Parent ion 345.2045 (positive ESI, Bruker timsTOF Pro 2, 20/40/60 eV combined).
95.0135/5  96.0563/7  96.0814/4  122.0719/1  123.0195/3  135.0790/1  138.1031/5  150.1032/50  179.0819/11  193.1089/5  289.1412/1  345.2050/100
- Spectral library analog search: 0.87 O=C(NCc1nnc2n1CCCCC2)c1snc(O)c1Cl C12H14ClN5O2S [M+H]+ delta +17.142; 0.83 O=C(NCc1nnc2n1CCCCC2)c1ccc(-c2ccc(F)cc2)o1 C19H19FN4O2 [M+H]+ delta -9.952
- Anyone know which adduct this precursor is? [M+H]+
- How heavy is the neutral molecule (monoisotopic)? 344.1961
- Which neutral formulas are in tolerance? C16H28F4O3 (-0.7 ppm), C17H24N6O2 (+3.3 ppm), C13H30ClFN4O3 (-5.3 ppm), C16H31F3O2S (-7.2 ppm), C22H24N4 (-8.3 ppm); 37 CHNOPSFCl formulas within 10 ppm
- Molecular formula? C17H24N6O2
- Structure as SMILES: CCCCn1nc(C(=O)NCc2nnc3n2CCCCC3)ccc1=O
